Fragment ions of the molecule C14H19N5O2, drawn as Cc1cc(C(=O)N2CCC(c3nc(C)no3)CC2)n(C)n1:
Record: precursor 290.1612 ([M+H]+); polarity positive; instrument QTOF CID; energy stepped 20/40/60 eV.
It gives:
- high: 290.1617, 123.0558
- mid: 194.0929, 83.0246
